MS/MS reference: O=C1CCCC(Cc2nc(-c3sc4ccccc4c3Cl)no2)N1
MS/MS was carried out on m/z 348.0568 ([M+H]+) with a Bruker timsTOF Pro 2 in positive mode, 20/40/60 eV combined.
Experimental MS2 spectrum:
98.061 (100), 208.994 (56), 348.058 (33), 181.984 (11), 251.005 (8), 154.973 (6), 140.072 (5), 174.026 (4), 166.973 (3), 70.066 (3)
